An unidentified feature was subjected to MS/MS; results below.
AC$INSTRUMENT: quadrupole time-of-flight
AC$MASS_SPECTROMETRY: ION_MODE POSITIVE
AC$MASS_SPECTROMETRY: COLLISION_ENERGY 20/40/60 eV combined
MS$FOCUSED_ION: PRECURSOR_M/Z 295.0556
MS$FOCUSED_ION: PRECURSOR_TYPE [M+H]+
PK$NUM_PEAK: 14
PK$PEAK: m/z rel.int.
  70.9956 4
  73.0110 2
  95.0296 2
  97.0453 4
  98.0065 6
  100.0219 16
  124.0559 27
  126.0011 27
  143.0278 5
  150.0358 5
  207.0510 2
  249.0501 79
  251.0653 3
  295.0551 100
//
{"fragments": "251.0653 C12H12FN2OS+, 249.0501 C12H10FN2OS+, 150.0358 C8H5FNO+, 143.0278 C5H7N2OS+, 126.0011 C5H4NOS+, 124.0559 C7H7FN+, 100.0219 C4H6NS+, 97.0453 C6H6F+", "formula": "C13H11FN2O3S", "rdbe": "9", "smiles": "C(=O)(O)C(NC(=O)c1scnc1C)c1ccccc1F"}
